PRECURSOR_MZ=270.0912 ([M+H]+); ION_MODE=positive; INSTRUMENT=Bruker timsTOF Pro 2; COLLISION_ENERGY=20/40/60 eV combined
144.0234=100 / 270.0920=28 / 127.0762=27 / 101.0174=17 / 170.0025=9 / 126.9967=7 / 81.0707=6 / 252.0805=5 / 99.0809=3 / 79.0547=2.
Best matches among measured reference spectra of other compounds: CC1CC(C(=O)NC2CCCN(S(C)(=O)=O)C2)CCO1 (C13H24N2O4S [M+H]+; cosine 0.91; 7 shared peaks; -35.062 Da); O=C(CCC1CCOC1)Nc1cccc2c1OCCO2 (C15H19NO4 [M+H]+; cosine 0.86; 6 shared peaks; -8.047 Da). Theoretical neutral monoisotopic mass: 269.0834. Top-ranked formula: C11H15N3O3S. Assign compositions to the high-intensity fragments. 144.0234 C4H6N3OS+, 127.0762 C7H11O2+, 101.0174 C3H5N2S+. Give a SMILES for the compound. CC1CC(C(=O)Nc2ncc(C(N)=O)s2)CCO1.
